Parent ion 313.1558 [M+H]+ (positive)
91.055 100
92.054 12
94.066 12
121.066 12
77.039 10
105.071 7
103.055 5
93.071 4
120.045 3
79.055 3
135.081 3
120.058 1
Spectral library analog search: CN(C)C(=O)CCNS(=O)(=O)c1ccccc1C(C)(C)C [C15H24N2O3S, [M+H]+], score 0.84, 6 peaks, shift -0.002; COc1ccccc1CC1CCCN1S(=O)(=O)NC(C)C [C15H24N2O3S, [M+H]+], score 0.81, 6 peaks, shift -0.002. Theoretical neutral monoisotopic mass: 312.1474. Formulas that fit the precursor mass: C18H20N2O3 (+3.6 ppm), C16H17FN6 (-4.3 ppm), C13H20F4N2O2 (+7.8 ppm); 36 CHNOPSFCl formulas within 10 ppm. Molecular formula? C18H20N2O3. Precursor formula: C18H21N2O3+. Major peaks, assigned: 121.066 C8H9O+, 120.045 C7H6NO+, 105.071 C8H9+, 103.055 C8H7+, 94.066 C6H8N+, 93.071 C7H9+, 91.055 C7H7+, 77.039 C6H5+. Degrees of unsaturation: 10. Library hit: 3-[3-(2-methoxyphenyl)propanamido]-N-methylbenzamide. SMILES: CNC(=O)c1cccc(NC(=O)CCc2ccccc2OC)c1. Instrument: Bruker timsTOF Pro 2. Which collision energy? 60 eV. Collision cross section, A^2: 178.9.
